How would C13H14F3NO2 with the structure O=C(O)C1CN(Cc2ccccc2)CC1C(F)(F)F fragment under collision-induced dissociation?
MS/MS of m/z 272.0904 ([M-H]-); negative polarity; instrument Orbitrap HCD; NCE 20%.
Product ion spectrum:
69.0140 9
89.0202 18 C4H3F2-
168.0810 12 C12H10N-
184.0759 10 C12H10NO-
188.0871 12 C12H11FN-
204.0819 16 C12H11FNO-
252.0831 33 C13H12F2NO2-
272.0894 100 C13H13F3NO2-
